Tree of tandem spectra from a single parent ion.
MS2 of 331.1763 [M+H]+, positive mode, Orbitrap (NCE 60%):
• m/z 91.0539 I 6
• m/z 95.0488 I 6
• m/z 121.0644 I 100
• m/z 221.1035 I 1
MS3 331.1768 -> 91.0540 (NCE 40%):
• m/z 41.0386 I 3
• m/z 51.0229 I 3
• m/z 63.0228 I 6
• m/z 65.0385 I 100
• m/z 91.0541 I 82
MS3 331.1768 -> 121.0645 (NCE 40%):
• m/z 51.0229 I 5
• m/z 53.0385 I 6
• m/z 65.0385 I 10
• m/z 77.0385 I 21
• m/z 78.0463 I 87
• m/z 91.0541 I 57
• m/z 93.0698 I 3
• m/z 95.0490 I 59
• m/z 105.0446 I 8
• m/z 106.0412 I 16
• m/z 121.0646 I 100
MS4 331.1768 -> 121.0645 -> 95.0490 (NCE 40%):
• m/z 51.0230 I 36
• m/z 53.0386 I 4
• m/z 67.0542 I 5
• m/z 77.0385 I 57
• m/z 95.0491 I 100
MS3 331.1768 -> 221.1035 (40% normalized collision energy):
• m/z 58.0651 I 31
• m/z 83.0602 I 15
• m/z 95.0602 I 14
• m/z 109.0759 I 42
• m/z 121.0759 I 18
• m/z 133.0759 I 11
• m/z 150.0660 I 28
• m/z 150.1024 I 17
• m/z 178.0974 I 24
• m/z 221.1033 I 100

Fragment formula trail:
C17H23N4O3+ -(C10H16N4O3)-> C7H7+
C17H23N4O3+ -(C9H14N4O2)-> C8H9O+ -(C2H2)-> C6H7O+
C17H23N4O3+ -(C7H10O)-> C10H13N4O2+
Q: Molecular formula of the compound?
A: C17H22N4O3
Q: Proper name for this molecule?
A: N-{1-[(4-methoxyphenyl)methyl]-1H-pyrazol-3-yl}-2-methylmorpholine-4-carboxamide
Q: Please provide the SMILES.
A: COc1ccc(Cn2ccc(NC(=O)N3CCOC(C)C3)n2)cc1
